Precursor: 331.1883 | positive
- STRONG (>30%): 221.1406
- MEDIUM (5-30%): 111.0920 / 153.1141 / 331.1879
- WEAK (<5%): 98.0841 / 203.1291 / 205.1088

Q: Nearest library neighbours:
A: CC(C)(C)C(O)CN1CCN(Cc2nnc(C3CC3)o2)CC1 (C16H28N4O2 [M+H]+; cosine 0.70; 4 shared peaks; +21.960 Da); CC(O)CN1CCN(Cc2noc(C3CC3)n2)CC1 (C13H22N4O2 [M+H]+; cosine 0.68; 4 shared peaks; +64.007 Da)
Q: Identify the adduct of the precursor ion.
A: [M+H]+
Q: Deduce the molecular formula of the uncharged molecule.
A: C16H22N6O2
Q: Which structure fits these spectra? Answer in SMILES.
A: C1CN(Cc2noc(C3CC3)n2)CCN1Cc1noc(C2CC2)n1
Q: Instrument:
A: Bruker timsTOF Pro 2
Q: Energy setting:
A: 20 eV
Q: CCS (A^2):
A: 185.2
